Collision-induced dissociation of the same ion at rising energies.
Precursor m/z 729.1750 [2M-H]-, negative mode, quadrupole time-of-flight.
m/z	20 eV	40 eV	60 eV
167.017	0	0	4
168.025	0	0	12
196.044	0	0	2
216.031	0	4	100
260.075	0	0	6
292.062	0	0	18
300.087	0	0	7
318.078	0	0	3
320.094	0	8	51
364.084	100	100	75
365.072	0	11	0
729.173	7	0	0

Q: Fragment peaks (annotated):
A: 320.094 C14H17F3NO2S-; 292.062 C12H13F3NO2S-; 216.031 C6H9F3NO2S-
Q: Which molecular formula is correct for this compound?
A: C15H18F3NO4S
Q: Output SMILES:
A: O=C(O)CCc1ccc(S(=O)(=O)N2CCCC(C(F)(F)F)C2)cc1
